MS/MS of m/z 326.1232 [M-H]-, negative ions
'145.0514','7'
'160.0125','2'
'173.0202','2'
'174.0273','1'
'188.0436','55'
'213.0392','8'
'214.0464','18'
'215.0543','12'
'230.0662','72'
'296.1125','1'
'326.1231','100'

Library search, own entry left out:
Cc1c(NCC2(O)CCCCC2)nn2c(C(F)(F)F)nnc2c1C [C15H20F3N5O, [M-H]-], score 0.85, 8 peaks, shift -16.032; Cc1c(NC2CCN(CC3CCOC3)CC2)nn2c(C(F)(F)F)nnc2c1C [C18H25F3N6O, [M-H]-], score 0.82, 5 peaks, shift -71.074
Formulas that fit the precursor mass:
C14H16F3N5O (-0.7 ppm), C19H21NO2S (+3.6 ppm), C16H25NO2S2 (-6.7 ppm), C14H21F4NOS (+7.6 ppm); 40 CHNOPSFCl formulas within 10 ppm
Suggest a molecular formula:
C14H16F3N5O
Which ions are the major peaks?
230.0662 C8H7F3N5-, 215.0543 C8H6F3N4-, 213.0392 C8H4F3N4-, 145.0514 C7H5N4-
Which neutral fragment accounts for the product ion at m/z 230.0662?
C6H8O
Anyone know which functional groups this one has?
alcohol, trifluoromethyl
Candidate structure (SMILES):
Cc1c(NC2C=CC(CO)C2)nn2c(C(F)(F)F)nnc2c1C
Instrument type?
Bruker timsTOF Pro 2
Energy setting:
20/40/60 eV combined
CCS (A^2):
192.6
